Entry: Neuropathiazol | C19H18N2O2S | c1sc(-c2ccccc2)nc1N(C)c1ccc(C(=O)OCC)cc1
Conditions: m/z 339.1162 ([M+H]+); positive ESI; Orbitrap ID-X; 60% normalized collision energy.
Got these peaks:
m/z	Relative
91.0541	47
104.0493	100
130.0651	47
148.0393	56
149.0294	54
163.0452	72
176.0709	63
193.0196	56
